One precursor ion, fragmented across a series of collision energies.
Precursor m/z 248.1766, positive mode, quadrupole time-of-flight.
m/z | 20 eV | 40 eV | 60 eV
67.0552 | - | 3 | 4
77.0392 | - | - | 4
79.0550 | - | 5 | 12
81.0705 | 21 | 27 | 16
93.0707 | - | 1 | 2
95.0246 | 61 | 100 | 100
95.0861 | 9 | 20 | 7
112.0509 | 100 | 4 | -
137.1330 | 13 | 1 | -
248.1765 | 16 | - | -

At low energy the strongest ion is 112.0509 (C4H6N3O+), but at high energy 95.0246 (C4H3N2O+) outgrows it.
ADDUCT	[M+H]+
FORMULA	C14H21N3O
SMILES	O=C(NC1CCCCC12CCCC2)c1cc[nH]n1
